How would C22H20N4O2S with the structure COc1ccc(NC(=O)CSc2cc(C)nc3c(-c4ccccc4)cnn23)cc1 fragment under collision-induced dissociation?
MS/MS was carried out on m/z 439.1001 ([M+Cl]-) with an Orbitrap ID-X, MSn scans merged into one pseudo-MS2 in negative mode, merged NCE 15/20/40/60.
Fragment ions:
high [>30%]	116.0506 / 141.0458 / 208.0878 / 240.0598 / 254.0753 / 314.1175 / 329.1404 / 403.1228
